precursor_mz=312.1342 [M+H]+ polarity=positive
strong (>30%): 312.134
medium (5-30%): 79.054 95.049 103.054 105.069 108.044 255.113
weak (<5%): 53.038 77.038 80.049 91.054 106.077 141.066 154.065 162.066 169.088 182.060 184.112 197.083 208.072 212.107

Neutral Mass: 311.1270
Candidate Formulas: C17H17N3O3 (-0.2 ppm), C15H19F2N3S (+0.5 ppm), C9H19ClFN7O2 (-1.1 ppm), C14H21ClF3NO (+1.8 ppm), C12H26ClN3S2 (+4.0 ppm); 18 CHNOPSFCl formulas within 5 ppm
Formula: C17H17N3O3
Fragments: 255.113 C15H15N2O2+, 108.044 C6H6NO+, 105.069 C8H9+, 103.054 C8H7+, 79.054 C6H7+
Groups: imide, urea, benzene ring, pyridine
Smiles: Cc1ccc(C)c(Oc2ccc(CN3C(=O)CNC3=O)cn2)c1
Instrument: Orbitrap ID-X
Collision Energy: NCE 15/20/45/60 merged
